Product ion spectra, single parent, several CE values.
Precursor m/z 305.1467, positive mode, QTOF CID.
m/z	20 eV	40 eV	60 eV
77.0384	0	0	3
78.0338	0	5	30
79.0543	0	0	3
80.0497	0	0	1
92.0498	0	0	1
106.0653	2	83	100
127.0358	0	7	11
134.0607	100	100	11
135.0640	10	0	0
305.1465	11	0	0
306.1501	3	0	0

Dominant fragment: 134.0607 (C8H8NO+) at low energy, 106.0653 (C7H8N+) at high energy.
Question: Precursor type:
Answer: [M+H]+
Question: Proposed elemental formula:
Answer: C17H18F2N2O
Question: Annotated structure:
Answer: CC(CNC(=O)CCc1ccccn1)c1ccc(F)c(F)c1
Question: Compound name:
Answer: N-[2-(3,4-difluorophenyl)propyl]-3-(pyridin-2-yl)propanamide
